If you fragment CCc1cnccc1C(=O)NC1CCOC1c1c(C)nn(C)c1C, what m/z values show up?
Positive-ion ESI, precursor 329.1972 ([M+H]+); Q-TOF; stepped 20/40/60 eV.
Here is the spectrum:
{"mass": [329.198,311.188,222.125,219.114,178.135,151.087,134.061,123.092,116.050,111.092,106.066,79.055,78.035,77.039],
 "RelativeIntensity": [63,7,4,75,8,3,100,6,5,42,46,5,9,6],
 "label": ["C18H25N4O2+","C18H23N4O+","C11H16N3O2+","C12H15N2O2+","C10H16N3+","C8H11N2O+","C8H8NO+","C7H11N2+","C8H6N+","C6H11N2+","C7H8N+","","C5H4N+","C6H5+"]}
CCS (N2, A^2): 183.3
